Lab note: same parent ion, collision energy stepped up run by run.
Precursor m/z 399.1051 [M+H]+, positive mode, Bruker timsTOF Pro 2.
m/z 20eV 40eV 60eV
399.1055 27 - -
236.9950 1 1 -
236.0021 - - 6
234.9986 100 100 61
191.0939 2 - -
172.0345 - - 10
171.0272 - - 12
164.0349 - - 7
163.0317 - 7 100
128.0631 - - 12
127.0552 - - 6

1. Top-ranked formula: C20H19ClN4OS
2. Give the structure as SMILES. Cc1cc(C(=O)N2CCN(c3ncccn3)CC2)sc1-c1cccc(Cl)c1
